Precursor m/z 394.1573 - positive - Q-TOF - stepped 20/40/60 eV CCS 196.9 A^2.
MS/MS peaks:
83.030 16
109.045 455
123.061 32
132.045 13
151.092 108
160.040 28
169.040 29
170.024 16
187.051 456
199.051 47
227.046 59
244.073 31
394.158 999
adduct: [M+H]+
neutral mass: 393.1489
precursor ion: C22H21FN3O3+
fragments: 227.046 C12H7N2O3+, 151.092 C10H12F+, 109.045 C7H6F+
diagnostic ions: 109.045 = fluorobenzyl
formula: C22H20FN3O3
rdbe: 14
groups: amide; benzene ring; furan; pyrimidine; aryl fluoride
smiles: CC(C)C(NC(=O)Cn1cnc2c(oc3ccccc32)c1=O)c1ccc(F)cc1
